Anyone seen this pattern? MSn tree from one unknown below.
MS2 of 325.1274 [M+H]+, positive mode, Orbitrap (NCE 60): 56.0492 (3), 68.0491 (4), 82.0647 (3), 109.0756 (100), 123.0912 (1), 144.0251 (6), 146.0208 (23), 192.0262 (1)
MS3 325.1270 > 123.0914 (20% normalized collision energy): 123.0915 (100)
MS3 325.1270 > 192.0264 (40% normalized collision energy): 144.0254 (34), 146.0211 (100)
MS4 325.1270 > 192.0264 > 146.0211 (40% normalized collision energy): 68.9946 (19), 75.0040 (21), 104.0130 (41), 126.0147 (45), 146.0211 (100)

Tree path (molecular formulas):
C15H16F3N4O+ -(C8H5F3N2O)-> C7H11N2+
C15H16F3N4O+ -(C5H12FN3)-> C10H4F2NO+
Formula:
C15H15F3N4O
What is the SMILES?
Cn1ncc2c1CCCN(C(=O)c1ncccc1C(F)(F)F)C2
